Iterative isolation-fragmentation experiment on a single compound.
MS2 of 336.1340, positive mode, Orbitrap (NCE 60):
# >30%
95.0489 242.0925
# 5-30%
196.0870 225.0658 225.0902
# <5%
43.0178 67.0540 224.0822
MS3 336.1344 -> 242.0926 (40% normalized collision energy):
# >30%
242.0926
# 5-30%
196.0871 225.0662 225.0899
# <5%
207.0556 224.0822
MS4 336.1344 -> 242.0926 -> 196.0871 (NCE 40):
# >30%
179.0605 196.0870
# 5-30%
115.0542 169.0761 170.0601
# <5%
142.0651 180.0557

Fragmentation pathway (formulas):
C19H18N3O3+ -(C6H6O)-> C13H12N3O2+ -(CH2O2)-> C12H10N3+
Determine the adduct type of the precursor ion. [M+H]+. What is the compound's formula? C19H17N3O3. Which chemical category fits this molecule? Organoheterocyclic compounds > Diazanaphthalenes > Benzodiazines. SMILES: Cc1ccc(CNc2ncnc3ccc(-c4ccc(CO)o4)cc23)o1.
